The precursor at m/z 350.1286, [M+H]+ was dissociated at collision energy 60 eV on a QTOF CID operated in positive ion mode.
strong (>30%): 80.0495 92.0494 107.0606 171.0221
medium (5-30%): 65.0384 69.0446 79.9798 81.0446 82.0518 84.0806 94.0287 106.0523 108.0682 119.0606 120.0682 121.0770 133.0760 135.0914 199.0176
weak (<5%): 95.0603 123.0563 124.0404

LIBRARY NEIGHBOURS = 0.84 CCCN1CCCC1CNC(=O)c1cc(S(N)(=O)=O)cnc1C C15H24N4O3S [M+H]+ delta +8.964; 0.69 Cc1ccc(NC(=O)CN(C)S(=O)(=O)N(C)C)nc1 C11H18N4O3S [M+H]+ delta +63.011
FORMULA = C15H19N5O3S
DIAGNOSTIC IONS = 84.0806 = tetrahydropyridinium (piperidine type)
SMILES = Cc1ncc(S(N)(=O)=O)cc1C(=O)N1CCCCC1c1ncc[nH]1
